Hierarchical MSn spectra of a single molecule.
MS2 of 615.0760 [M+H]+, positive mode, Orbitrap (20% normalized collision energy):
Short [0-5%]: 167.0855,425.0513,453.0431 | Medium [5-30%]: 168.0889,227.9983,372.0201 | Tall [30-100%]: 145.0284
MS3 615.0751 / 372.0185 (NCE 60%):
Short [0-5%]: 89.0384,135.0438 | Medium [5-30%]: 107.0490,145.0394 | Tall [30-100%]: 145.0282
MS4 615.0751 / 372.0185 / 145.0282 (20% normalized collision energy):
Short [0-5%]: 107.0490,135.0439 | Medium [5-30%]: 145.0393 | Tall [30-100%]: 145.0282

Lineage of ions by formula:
C29H25Cl2N2O7S+, minus C10H13NO4S gives C19H12Cl2NO3+, minus C10H7Cl2NO gives C9H5O2+
1. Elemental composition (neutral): C29H24Cl2N2O7S
2. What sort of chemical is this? Organic acids and derivatives > Carboxylic acids and derivatives > Amino acids, peptides, and analogues
3. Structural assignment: CS(=O)(=O)c1cccc(CC(NC(=O)c2c(Cl)cc3c(c2Cl)CCN(C(=O)c2ccc4ccoc4c2)C3)C(=O)O)c1
4. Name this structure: Lifitegrast
